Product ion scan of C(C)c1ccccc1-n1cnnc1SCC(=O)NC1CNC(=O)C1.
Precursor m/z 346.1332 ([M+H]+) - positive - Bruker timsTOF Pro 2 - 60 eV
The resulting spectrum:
77.039	82
84.044	661
103.054	98
105.070	101
115.055	176
116.050	91
128.050	237
130.066	999
142.065	133
145.077	138
157.064	174
164.053	287
170.072	252
172.088	379
174.104	117
175.044	103
188.028	131
190.044	283
206.075	115
218.074	144
